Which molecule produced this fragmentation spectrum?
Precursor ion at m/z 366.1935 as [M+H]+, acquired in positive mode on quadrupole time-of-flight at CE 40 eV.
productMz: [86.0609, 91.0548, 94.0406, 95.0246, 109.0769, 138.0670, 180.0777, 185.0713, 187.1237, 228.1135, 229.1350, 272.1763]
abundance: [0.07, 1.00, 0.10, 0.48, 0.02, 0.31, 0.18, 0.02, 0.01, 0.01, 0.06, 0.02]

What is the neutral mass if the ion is [M+H]+? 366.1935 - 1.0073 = 365.1862 Da.
Formula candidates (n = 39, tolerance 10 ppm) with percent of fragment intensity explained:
C17H24FN5O3 -0.3 ppm, 100%
C18H28N3O3P -1.7 ppm, 100%
C20H23N5O2 +2.9 ppm, 100%
Parsimony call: C20H23N5O2 (+2.9 ppm, RDBE 12) beats C17H24FN5O3, which covers the fragments equally but needs more heteroatom kinds.
Annotated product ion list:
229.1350 C14H17N2O+, loss of C6H7N3O
180.0777 C8H10N3O2+, loss of C12H14N2
138.0670 C6H8N3O+, loss of C14H16N2O
95.0246 C4H3N2O+, loss of C16H21N3O
94.0406 C4H4N3+, loss of C16H20N2O2
91.0548 C7H7+, loss of C13H17N5O2; benzyl/tropylium
86.0609 C4H8NO+, loss of C16H16N4O
Fragments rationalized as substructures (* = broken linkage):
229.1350 *OCC(*)c1c(C)nn(Cc2ccccc2)c1C
180.0777 *C1COCCN1C(=O)c1cc[nH]n1
138.0670 *CCN(*)C(=O)c1cc[nH]n1
95.0246 *C(=O)c1cc[nH]n1
Correct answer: Cc1nn(Cc2ccccc2)c(C)c1C1COCCN1C(=O)c1cc[nH]n1 with formula C20H23N5O2
